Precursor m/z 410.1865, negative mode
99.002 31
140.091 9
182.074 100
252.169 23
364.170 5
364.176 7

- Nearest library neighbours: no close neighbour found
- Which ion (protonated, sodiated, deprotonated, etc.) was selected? [M+HCOO]-
- Give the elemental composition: C17H27N5O2S
- Deduce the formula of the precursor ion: C18H28N5O4S-
- Main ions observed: 182.074 C8H12N3S-, 99.002 C3H3N2S-
- Please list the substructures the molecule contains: amide; urea; piperidine; thiazole
- Candidate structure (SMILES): CC(=O)N1CCCC(CNC(=O)NC2CCN(c3nccs3)CC2)C1
- Structure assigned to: 3-[(1-acetylpiperidin-3-yl)methyl]-1-[1-(1,3-thiazol-2-yl)piperidin-4-yl]urea
- MS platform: Bruker timsTOF Pro 2
- Which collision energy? 40 eV
- CCS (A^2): 204.3
